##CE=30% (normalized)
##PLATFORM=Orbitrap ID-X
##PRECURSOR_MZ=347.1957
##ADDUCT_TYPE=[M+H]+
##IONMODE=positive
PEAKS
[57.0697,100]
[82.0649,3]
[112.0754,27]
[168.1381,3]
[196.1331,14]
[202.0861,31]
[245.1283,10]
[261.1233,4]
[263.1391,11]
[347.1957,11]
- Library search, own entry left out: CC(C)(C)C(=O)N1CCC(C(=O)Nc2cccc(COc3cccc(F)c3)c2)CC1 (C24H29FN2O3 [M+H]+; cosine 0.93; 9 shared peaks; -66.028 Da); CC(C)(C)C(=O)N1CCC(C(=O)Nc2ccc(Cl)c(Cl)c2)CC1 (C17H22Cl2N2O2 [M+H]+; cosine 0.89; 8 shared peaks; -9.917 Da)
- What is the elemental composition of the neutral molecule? C19H26N2O4
- Mass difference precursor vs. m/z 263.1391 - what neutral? C5H8O
- What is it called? N-(2,3-dihydro-1,4-benzodioxin-6-yl)-1-(2,2-dimethylpropanoyl)piperidine-4-carboxamide
- Output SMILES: CC(C)(C)C(=O)N1CCC(C(=O)Nc2ccc3c(c2)OCCO3)CC1
